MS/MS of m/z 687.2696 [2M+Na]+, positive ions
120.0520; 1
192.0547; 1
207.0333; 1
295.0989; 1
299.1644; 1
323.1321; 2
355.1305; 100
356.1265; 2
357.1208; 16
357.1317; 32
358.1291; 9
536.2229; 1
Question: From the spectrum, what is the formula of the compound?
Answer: C17H21ClN4O
Question: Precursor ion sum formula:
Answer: C34H42Cl2N8NaO2+
Question: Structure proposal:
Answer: Cc1nn(C)c(C)c1C(=O)NC1CCN(c2ccc(Cl)cc2)C1
Question: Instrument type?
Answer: Bruker timsTOF Pro 2
Question: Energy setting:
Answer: 20/40/60 eV combined
Question: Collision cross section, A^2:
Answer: 248.3
